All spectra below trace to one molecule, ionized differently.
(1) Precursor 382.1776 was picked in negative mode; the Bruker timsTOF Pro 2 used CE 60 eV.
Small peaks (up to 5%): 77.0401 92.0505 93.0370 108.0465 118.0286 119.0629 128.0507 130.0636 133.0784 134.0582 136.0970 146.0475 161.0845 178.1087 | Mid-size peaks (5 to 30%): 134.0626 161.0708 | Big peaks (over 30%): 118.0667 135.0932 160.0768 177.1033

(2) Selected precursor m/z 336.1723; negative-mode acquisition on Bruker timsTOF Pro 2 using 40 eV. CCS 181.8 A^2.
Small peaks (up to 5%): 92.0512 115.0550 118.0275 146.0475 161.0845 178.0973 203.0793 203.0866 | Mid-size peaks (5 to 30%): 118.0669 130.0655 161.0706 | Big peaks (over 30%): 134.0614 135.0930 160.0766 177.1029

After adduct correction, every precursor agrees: 337.1794 from 382.1776 as [M+HCOO]-, 337.1796 from 336.1723 as [M-H]-.
Chemical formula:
C20H23N3O2
Which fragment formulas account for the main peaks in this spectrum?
from the [M+HCOO]- precursor, 177.1033 C10H13N2O-, 160.0768 C10H10NO-, 135.0932 C8H11N2-, 134.0626 C8H8NO-, 118.0667 C8H8N-
What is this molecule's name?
N-[3-(1-{[(2,3-dihydro-1H-inden-1-yl)carbamoyl]amino}ethyl)phenyl]acetamide
Structure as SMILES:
CC(=O)Nc1cccc(C(C)NC(=O)NC2CCc3ccccc32)c1
